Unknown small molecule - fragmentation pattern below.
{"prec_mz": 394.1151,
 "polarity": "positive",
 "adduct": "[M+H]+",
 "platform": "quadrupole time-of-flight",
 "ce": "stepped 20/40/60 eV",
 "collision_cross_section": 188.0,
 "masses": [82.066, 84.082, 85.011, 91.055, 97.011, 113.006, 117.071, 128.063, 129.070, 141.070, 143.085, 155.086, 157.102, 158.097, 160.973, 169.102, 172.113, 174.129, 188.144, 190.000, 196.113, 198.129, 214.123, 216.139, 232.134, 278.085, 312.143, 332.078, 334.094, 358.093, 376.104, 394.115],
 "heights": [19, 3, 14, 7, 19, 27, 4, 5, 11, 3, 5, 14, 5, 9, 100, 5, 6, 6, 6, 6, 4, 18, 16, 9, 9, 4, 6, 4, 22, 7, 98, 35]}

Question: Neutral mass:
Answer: 393.1069
Question: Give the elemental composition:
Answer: C19H23NO4S2
Question: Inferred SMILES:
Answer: Cc1ccsc1S(=O)(=O)N1CCC(C(CC(=O)O)c2ccccc2)CC1
